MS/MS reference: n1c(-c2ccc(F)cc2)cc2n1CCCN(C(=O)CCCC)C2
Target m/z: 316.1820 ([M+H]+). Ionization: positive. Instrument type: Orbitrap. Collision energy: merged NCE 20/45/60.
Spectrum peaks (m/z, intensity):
strong (>30%): 175.0665 [C10H8FN2+] 316.1819 [C18H23FN3O+]
medium (5-30%): 57.0697 [C4H9+] 193.0772 203.0980 [C12H12FN2+] 204.0933 [C11H11FN3+] 232.1245 [C13H15FN3+]
weak (<5%): 58.0650 [C3H8N+] 70.0649 [C4H8N+] 85.0646 [C5H9O+] 189.0823 [C11H10FN2+]
